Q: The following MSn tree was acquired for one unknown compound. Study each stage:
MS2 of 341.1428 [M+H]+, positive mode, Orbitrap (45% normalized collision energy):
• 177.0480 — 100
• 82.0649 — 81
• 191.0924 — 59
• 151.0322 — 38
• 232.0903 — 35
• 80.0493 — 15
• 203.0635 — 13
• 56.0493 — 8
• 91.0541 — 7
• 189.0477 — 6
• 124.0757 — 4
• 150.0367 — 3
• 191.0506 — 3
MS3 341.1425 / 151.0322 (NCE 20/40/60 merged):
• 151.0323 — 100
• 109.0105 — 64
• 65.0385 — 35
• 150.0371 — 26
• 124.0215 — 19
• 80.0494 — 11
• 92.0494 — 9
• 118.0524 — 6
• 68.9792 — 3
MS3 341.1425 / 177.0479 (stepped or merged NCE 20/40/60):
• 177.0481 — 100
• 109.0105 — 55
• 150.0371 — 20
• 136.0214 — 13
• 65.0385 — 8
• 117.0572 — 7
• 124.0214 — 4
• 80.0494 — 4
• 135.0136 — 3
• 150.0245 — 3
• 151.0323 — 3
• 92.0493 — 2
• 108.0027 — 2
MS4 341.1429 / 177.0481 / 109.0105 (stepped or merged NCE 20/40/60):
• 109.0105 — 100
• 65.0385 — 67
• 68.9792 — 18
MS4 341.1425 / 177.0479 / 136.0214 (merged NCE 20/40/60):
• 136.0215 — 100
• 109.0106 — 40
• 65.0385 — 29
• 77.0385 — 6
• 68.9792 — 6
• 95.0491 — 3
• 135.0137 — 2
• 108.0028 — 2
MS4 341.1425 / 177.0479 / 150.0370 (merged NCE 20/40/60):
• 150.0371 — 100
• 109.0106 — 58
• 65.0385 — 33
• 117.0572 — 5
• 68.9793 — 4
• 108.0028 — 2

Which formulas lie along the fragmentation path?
C18H21N4OS+, minus C11H14N2O gives C7H7N2S+
C18H21N4OS+, minus C9H12N2O gives C9H9N2S+, minus C2H3N gives C7H6NS+
C18H21N4OS+, minus C9H12N2O gives C9H9N2S+, minus CHN gives C8H8NS+
Formula	C18H20N4OS
Smiles	c1ccc2sc(N3CCN(Cc4cc(C5CC5)on4)CC3)nc2c1
